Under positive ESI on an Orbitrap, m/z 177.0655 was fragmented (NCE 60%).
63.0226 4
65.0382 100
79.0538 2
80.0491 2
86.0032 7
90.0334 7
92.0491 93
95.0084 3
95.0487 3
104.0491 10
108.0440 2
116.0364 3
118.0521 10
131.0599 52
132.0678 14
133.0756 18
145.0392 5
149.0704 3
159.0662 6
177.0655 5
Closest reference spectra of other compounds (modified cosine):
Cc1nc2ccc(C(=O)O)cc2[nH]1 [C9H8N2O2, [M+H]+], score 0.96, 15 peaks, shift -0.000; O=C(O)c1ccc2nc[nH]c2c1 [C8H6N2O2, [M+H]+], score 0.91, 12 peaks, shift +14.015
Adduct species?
[M+H]+
Write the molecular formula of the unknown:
C9H8N2O2
Exercise: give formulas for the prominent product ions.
133.0756 C8H9N2+, 132.0678 C8H8N2+, 131.0599 C8H7N2+
Sum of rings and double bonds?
7
Candidate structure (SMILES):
c12ccc(C(=O)O)cc1ncn2C
